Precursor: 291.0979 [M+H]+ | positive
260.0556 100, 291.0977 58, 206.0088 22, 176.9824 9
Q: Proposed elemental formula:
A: C12H16F2N2O2S
Q: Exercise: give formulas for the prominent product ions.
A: 260.0556 C11H12F2NO2S+, 206.0088 C7H6F2NO2S+, 176.9824 C6H3F2O2S+
Q: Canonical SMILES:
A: CNC1CCCN(S(=O)(=O)c2ccc(F)c(F)c2)C1
Q: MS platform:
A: Bruker timsTOF Pro 2
Q: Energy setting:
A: 20 eV
Q: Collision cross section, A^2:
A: 161.2
